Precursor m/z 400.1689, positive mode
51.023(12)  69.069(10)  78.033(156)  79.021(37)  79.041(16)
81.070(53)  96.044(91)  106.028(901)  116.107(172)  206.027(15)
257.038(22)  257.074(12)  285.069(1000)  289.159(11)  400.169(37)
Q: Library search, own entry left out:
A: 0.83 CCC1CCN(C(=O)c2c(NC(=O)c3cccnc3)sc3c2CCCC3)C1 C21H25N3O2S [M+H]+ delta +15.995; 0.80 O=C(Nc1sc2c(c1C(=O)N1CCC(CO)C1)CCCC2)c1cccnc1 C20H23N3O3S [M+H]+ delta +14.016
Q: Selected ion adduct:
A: [M+H]+
Q: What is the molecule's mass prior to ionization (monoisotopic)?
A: 399.1617
Q: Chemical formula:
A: C21H25N3O3S
Q: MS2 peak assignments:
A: 285.069 C15H13N2O2S+; 116.107 C6H14NO+; 106.028 C6H4NO+; 96.044 C5H6NO+; 78.033 C5H4N+
Q: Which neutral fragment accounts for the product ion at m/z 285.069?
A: C6H13NO
Q: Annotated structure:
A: O=C(Nc1sc2c(c1C(=O)NC1CCC(O)CC1)CCCC2)c1cccnc1
Q: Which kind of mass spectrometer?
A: Orbitrap ID-X
Q: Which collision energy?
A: merged NCE 15/20/60
